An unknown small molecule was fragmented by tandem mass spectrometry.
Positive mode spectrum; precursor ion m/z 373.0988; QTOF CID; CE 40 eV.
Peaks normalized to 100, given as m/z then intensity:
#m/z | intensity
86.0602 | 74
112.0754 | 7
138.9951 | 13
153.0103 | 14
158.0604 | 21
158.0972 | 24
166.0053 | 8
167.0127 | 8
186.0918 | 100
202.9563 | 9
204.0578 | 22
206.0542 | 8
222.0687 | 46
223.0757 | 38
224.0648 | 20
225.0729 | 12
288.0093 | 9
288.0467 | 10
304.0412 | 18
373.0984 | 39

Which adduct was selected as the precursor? [M+H]+. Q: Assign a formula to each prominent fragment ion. 222.0687 C12H13ClNO+; 204.0578 C12H11ClN+; 186.0918 C12H12NO+; 158.0972 C11H12N+; 86.0602 C4H8NO+. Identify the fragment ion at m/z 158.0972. C11H12N+. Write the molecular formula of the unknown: C16H21ClN2O4S. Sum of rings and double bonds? 7. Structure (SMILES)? O=C(c1cc(S(=O)(=O)N2CCOCC2)ccc1Cl)N1CCCCC1.
